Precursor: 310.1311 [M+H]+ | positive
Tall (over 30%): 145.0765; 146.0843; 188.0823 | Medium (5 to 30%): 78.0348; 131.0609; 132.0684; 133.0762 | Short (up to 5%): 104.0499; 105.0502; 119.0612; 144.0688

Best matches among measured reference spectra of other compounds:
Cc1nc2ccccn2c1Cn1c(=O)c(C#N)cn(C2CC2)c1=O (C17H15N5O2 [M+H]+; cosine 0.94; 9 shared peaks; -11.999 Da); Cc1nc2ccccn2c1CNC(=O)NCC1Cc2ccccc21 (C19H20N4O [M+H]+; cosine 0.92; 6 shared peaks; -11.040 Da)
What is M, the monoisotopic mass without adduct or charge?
309.1226
Provide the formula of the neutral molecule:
C16H15N5O2
Main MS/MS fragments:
146.0843 C9H10N2+, 145.0765 C9H9N2+, 133.0762 C8H9N2+, 132.0684 C8H8N2+, 131.0609 C8H7N2+
Top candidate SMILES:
CCn1cc(C#N)c(=O)n(Cc2c(C)nc3ccccn23)c1=O
MS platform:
Bruker timsTOF Pro 2
Which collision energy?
60 eV
